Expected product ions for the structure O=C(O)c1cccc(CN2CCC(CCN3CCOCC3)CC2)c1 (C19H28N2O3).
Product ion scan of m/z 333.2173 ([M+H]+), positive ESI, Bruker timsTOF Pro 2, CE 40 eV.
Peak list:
135.0449 100 C8H7O2+
246.1480 25 C15H20NO2+
182.1529 7 C11H20NO+
110.0967 3 C7H12N+
111.1041 3 C7H13N+
181.0954 3
82.0655 3 C5H8N+
Ion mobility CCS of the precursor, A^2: 189.3
